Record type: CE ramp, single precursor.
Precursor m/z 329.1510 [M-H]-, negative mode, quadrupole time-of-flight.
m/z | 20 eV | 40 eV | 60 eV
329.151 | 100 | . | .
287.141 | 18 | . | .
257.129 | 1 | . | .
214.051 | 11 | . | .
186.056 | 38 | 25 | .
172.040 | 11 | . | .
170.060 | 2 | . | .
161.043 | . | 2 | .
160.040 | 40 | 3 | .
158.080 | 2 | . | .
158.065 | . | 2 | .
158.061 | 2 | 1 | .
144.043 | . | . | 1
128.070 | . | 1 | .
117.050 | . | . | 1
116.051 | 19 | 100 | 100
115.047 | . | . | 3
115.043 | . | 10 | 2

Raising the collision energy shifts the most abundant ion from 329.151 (C18H21N2O4-) to 116.051 (C8H6N-).
{"fragments": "287.141 C16H19N2O3-; 214.051 C12H8NO3-; 186.056 C11H8NO2-; 172.040 C10H6NO2-; 160.040 C9H6NO2-; 116.051 C8H6N-", "formula": "C18H22N2O4", "smiles": "C(=O)(OC(C)C(=O)N1CC(C)OC(C)C1)c1cc2ccccc2[nH]1", "name": "1-(2,6-dimethylmorpholin-4-yl)-1-oxopropan-2-yl 1H-indole-2-carboxylate"}
